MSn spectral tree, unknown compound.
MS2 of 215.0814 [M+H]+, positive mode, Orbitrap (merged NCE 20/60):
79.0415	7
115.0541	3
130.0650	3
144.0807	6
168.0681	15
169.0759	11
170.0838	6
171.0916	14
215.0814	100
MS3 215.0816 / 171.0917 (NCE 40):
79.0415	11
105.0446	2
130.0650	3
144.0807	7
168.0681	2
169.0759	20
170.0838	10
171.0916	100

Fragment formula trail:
C12H11N2O2+, minus CO2 gives C11H11N2+
Question: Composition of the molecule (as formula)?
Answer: C12H10N2O2
Question: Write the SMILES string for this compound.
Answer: c1c(Nc2ccncc2)cccc1C(=O)O
